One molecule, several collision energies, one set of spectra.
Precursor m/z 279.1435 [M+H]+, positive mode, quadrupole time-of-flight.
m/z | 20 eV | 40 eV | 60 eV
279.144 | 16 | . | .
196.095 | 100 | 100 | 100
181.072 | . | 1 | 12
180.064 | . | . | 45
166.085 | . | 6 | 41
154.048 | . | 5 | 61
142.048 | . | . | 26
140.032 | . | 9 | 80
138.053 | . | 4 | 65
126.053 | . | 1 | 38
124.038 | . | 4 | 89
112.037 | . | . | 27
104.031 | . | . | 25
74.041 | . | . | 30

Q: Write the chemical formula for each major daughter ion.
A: 196.095 C8H13F3NO+; 180.064 C7H9F3NO+; 166.085 C7H11F3N+; 154.048 C5H7F3NO+; 142.048 C4H7F3NO+; 140.032 C4H5F3NO+; 138.053 C5H7F3N+; 126.053 C4H7F3N+
Q: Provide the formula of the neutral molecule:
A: C11H17F3N4O
Q: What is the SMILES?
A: Cn1cnnc1CN1CC(C(F)(F)F)OC(C)(C)C1
